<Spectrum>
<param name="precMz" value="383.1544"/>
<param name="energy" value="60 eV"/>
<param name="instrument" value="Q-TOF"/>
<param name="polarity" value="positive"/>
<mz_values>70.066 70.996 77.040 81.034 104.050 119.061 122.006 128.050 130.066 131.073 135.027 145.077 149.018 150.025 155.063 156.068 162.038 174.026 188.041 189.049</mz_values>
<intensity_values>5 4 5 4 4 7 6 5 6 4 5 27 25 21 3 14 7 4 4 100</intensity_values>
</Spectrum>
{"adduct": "[M+H]+", "formula": "C20H22N4O2S", "fragments": "189.049 C10H9N2S+; 149.018 C7H5N2S+; 145.077 C9H9N2+", "diagnostic_ions": "77.040 = phenyl, 70.066 = pyrrolinium (proline/pyrrolidine immonium)", "groups": "amide, tertiary amine, aniline nitrogen, benzene ring, pyrrolidine, furan, thiazole", "smiles": "O=C(NCc1ccco1)C1CCCN1Cc1csc(Nc2ccccc2)n1"}
